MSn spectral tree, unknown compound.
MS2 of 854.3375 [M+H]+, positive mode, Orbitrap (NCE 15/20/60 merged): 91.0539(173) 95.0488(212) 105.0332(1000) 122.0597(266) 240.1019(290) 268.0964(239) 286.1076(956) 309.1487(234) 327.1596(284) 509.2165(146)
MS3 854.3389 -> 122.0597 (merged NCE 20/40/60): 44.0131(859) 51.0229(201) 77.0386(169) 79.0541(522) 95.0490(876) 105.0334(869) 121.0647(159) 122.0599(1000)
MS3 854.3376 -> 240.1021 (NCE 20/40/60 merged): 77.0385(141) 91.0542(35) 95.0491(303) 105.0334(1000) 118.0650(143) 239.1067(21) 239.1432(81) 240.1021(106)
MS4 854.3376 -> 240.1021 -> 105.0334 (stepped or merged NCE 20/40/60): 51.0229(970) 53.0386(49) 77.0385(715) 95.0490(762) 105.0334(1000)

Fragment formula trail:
C47H52NO14+ -(C40H44O13)-> C7H8NO+
C47H52NO14+ -(C32H38O12)-> C15H14NO2+ -(C8H9NO)-> C7H5O+
Determine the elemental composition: C47H51NO14
Output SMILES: CC(=O)OC1C(=O)C2(C)C(O)CC3OCC3(OC(C)=O)C2C(OC(=O)c2ccccc2)C2(O)CC(OC(=O)C(O)C(NC(=O)c3ccccc3)c3ccccc3)C(C)=C1C2(C)C
Most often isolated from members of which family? Taxaceae
